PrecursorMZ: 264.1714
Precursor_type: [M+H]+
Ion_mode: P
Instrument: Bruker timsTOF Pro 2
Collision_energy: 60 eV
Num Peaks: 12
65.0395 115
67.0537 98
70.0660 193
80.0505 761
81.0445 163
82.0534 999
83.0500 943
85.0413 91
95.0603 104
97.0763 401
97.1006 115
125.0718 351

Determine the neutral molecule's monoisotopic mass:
263.1634
What's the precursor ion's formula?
C14H22N3O2+
Determine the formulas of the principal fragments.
125.0718 C6H9N2O+, 97.1006 C7H13+, 97.0763 C5H9N2+, 83.0500 C5H7O+, 82.0534 C4H6N2+, 81.0445 C4H5N2+, 80.0505 C5H6N+, 70.0660 C4H8N+
Peak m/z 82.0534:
C4H6N2+
Loss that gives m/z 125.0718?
C8H13NO
Formula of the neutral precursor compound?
C14H21N3O2
In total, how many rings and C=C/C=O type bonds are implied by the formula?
6
What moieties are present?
amide
Enter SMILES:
CC1(CNC(=O)c2nnc(C3(C)CC3)o2)CCCC1
Name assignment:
N-[(1-methylcyclopentyl)methyl]-5-(1-methylcyclopropyl)-1,3,4-oxadiazole-2-carboxamide
